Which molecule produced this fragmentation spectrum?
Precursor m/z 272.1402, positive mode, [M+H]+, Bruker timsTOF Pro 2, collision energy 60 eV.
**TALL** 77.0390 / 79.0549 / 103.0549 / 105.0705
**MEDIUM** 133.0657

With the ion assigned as [M+H]+, the free molecule has mass 272.1402 - 1.0073 = 271.1329.
At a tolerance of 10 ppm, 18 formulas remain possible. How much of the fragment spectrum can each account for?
C8H17N9S +0.6 ppm, 100%
C12H18FN3O3 -1.1 ppm, 100%
C13H22NO3P -3.0 ppm, 100%
C15H17N3O2 +3.1 ppm, 100%
C10H18ClN7 +6.3 ppm, 100%
On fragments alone C15H17N3O2 and C8H17N9S are a draw. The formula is C15H17N3O2 (+3.1 ppm, RDBE 9).
Diagnostic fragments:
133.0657 C9H9O+, loss of C6H9N3O
105.0705 C8H9+, loss of C7H9N3O2
103.0549 C8H7+, loss of C7H11N3O2
77.0390 C6H5+, loss of C9H13N3O2; phenyl
For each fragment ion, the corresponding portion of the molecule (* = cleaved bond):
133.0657 *C(=O)c1c(C)cccc1C
105.0705 *c1c(C)cccc1C
103.0549 *c1c(C)cccc1C
The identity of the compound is c1(C(=O)NCc2nc(C)cc(=O)[nH]2)c(C)cccc1C, formula C15H17N3O2.
